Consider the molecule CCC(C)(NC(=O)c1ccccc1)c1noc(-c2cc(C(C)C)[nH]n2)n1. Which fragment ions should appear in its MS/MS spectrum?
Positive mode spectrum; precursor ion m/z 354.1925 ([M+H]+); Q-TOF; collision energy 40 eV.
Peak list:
{"masses": [72.0809, 77.0387, 105.0339, 137.0717, 201.1036],
 "heights": [2, 6, 24, 100, 2],
 "ion": ["C4H10N+", "C6H5+", "C7H5O+", "", ""]}
CCS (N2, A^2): 190.7
